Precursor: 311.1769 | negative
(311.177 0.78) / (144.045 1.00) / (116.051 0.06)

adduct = [M-H]-
formula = C19H24N2O2
precursor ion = C19H23N2O2-
smiles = O=C(NCCCC1CCCCC1)c1cc2ccccc2c(=O)[nH]1
instrument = Bruker timsTOF Pro 2
collision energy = stepped 20/40/60 eV
ccs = 192.2
